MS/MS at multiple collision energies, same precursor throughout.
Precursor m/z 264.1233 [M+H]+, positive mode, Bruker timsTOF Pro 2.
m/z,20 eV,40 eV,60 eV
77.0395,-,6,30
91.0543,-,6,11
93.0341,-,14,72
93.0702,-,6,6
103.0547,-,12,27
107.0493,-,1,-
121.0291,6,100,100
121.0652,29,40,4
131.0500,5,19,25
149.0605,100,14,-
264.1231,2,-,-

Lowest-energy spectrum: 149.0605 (C9H9O2+) on top. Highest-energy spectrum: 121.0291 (C7H5O2+) on top.
FRAGMENTS	149.0605 C9H9O2+, 131.0500 C9H7O+, 121.0652 C8H9O+, 121.0291 C7H5O2+, 103.0547 C8H7+, 93.0341 C6H5O+, 91.0543 C7H7+, 77.0395 C6H5+
FORMULA	C14H17NO4
SMILES	CCOc1ccccc1C(=O)N1CCCC1C(=O)O
